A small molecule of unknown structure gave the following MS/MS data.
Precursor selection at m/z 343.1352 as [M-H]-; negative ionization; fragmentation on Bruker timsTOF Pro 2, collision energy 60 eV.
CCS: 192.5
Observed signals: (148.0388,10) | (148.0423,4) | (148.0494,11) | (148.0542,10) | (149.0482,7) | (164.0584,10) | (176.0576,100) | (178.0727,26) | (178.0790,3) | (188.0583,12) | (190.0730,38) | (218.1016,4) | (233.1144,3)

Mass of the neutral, [M-H]- basis: 343.1352 + 1.0073 = 344.1425 Da
Mass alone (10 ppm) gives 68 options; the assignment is C16H20N6OS, error +1.6 ppm, RDBE 10.
Explained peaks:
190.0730 C8H8N5O-, loss of C8H11NS
188.0583 C8H6N5O-, loss of C8H13NS
178.0727 C7H8N5O-, loss of C9H11NS
176.0576 C7H6N5O-, loss of C9H13NS
164.0584 C6H6N5O-, loss of C10H13NS
149.0482 C6H5N4O-, loss of C10H14N2S
148.0388 C6H4N4O-, loss of C10H15N2S
Record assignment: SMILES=Cn1ncc2c(=O)[nH]c(N3CCN(CCc4cccs4)CC3)nc21; formula=C16H20N6OS
